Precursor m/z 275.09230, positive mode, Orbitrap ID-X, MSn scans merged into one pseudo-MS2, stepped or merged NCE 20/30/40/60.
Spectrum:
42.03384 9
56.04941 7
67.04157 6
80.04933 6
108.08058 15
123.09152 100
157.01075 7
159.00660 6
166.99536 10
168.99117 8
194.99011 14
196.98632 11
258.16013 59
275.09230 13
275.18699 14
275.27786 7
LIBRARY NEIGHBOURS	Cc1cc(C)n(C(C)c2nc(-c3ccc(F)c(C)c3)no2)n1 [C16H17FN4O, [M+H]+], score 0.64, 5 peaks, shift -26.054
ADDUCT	[M+Na]+
FORMULA	C13H17ClN2O
RDBE	6
SMILES	O=C(NC(C)C1CCCC1)c1ncccc1Cl
NAME	3-chloro-N-(1-cyclopentylethyl)pyridine-2-carboxamide
